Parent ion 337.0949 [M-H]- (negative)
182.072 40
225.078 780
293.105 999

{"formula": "C17H14N4O4", "fragments": "293.105 C16H13N4O2-; 225.078 C12H9N4O-; 182.072 C11H8N3-", "groups": "carboxylic acid; amide; benzene ring; furan", "smiles": "O=C(O)c1ccc(C(=O)Nc2cccc(-c3nc(C4CC4)n[nH]3)c2)o1", "instrument": "Bruker timsTOF Pro 2", "collision_energy": "20/40/60 eV combined", "ccs": "179.0"}
